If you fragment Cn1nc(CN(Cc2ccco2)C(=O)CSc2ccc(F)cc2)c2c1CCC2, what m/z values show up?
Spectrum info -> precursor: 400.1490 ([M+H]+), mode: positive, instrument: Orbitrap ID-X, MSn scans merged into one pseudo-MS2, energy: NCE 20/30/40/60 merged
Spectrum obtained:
42.0339 46
53.0385 78 C4H5+
55.0417 42
65.0385 77 C5H5+
67.0541 422
81.0332 515 C5H5O+
94.0650 63 C6H8N+
135.0915 999 C8H11N2+
150.1024 41 C8H12N3+
203.1180 64
215.1180 103 C13H15N2O+
400.1480 84 C21H23FN3O2S+
